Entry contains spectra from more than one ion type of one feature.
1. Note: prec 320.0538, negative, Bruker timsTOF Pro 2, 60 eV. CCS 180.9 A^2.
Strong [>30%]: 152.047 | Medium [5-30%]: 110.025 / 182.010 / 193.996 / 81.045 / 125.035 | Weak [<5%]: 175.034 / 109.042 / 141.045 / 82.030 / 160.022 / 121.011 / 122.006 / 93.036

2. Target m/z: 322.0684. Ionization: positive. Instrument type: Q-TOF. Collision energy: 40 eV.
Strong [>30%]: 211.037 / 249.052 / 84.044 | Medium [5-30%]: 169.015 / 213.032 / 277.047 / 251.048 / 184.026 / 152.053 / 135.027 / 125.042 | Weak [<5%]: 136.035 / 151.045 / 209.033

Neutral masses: 321.0611 from 320.0538 as [M-H]-, 321.0611 from 322.0684 as [M+H]+.
formula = C14H15N3O2S2
fragments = from the [M+H]+ precursor, 277.047 C13H13N2OS2+, 249.052 C12H13N2S2+, 211.037 C9H11N2S2+, 84.044 C4H6NO+
smiles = Cc1ccc(-c2nc(NC(=O)C3CCC(=O)N3)sc2C)s1
